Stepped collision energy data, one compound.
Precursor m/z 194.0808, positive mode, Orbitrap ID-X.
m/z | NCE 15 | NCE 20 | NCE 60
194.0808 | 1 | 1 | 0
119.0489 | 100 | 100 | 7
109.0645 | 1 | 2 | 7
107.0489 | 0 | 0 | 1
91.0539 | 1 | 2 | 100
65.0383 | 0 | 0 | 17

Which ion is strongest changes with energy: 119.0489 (C8H7O+) at the low end, 91.0539 (C7H7+) at the high end.
Adduct: [M+H]+
Fragments: 119.0489 C8H7O+; 91.0539 C7H7+
Formula: C10H11NO3
Name: 2-Methylhippuric acid
Smiles: Cc1ccccc1C(=O)NCC(=O)O
